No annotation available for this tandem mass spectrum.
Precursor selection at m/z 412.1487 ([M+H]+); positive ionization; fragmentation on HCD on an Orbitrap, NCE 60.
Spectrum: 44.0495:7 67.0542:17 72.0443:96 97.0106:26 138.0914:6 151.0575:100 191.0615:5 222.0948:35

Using [M+H]+, the arithmetic 412.1487 - 1.0073 gives 411.1414 Da for M.
Exam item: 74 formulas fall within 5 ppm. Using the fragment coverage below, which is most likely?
C12H20F3N9O2S +0.4 ppm, 100%
C22H22FN3O2S -0.6 ppm, 100%
C13H25N5O8S -2.3 ppm, 100%
No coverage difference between C22H22FN3O2S and C13H25N5O8S was observed; formula = C22H22FN3O2S (-0.6 ppm, RDBE 13).
Fragment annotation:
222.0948 C12H16NOS+, loss of C10H7FN2O
191.0615 C10H8FN2O+, loss of C12H15NOS
151.0575 C9H11S+, loss of C13H12FN3O2
138.0914 C8H12NO+, loss of C14H11FN2OS
97.0106 C5H5S+, loss of C17H18FN3O2
72.0443 C3H6NO+, loss of C19H17FN2OS
67.0542 C5H7+, loss of C17H16FN3O2S
44.0495 C2H6N+, loss of C20H17FN2O2S
Rough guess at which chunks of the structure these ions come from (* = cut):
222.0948 *CCNC(=O)C1(c2cccs2)CCCC1
191.0615 *Oc1ccc(-c2ccc(F)cc2)nn1
151.0575 *C1(c2cccs2)CCCC1
138.0914 *CCNC(=O)C1(*)CCCC1
Record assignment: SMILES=O=C(NCCOc1ccc(-c2ccc(F)cc2)nn1)C1(c2cccs2)CCCC1; formula=C22H22FN3O2S
Positional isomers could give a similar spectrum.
